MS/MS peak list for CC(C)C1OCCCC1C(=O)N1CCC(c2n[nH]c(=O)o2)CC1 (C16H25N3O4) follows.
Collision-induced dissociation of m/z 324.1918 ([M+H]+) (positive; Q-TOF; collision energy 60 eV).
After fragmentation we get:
125.072 100
170.093 51
112.076 36
81.070 35
82.066 32
109.102 30
84.081 29
153.067 27
168.078 26
97.076 24
79.055 24
152.083 24
Ion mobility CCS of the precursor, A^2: 177.9
